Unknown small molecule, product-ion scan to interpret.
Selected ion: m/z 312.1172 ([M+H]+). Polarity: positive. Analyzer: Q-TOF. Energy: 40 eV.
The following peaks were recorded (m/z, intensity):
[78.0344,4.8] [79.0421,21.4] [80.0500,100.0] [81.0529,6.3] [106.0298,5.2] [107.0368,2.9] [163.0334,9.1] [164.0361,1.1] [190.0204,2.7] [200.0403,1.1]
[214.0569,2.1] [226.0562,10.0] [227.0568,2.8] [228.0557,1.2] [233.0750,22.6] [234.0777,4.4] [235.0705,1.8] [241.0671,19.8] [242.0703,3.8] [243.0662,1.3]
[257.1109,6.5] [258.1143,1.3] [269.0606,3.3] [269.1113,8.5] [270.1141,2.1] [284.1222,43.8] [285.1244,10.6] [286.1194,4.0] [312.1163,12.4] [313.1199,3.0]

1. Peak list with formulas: 284.1222 C16H18N3S+, 233.0750 C12H13N2OS+, 163.0334 C8H7N2S+, 80.0500 C5H6N+, 79.0421 C5H5N+
2. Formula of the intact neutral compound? C17H17N3OS
3. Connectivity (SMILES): CCCCc1ccc2nc(NC(=O)c3ccncc3)sc2c1
